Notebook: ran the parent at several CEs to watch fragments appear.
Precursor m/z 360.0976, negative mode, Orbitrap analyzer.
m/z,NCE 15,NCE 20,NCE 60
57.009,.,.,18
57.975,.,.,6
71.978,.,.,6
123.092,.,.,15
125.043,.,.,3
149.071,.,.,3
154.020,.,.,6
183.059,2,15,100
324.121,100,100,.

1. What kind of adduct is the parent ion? [M+Cl]-
2. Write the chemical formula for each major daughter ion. 324.121 C15H22N3OS2-; 57.009 CHN2O-
3. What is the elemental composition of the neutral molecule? C15H23N3OS2
4. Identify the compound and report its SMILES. C(C)c1c(C(=O)NNC(=S)NC2CCCCC2)csc1C
5. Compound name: N-cyclohexyl-2-[(4-ethyl-5-methyl-3-thienyl)carbonyl]hydrazinecarbothioamide
